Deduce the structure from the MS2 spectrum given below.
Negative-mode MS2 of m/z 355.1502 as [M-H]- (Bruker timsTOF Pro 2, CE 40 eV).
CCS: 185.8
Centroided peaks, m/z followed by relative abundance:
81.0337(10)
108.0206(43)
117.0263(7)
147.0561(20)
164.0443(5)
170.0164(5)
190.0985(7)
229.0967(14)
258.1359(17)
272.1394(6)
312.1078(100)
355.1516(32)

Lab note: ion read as [M-H]-, so M = 355.1502 + 1.0073 = 356.1575 Da.
Formula: C15H19F3N6O, +0.7 ppm, RDBE 8 (one of 68 candidates at 10 ppm).
MS2 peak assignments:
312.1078 C13H13F3N5O-, loss of C2H5N
258.1359 C13H16N5O-, loss of C2H2F3N
147.0561 C8H7N2O-, loss of C7H11F3N4
108.0206 C4H2N3O-, loss of C11H16F3N3
81.0337 C5H5O-, loss of C10H13F3N6
Matched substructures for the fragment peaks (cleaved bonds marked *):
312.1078 *C(C(=O)Nc1cnn(CC(F)(F)F)c1)C(*)c1cnn(C)c1C
108.0206 *C(=O)Nc1cnn(*)c1
ID: Cc1c(C2CNCC2C(=O)Nc2cnn(CC(F)(F)F)c2)cnn1C  FORMULA: C15H19F3N6O
